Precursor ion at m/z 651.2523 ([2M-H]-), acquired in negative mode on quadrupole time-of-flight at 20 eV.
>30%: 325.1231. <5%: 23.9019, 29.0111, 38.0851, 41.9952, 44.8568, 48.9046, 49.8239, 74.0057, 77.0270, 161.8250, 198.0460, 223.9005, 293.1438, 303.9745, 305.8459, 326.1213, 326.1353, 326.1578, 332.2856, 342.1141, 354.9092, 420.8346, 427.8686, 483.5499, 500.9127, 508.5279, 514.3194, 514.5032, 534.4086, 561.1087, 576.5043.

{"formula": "C15H22N2O4S", "smiles": "CC(CC(=O)O)c1ccc(NS(=O)(=O)N2CCCC2C)cc1"}
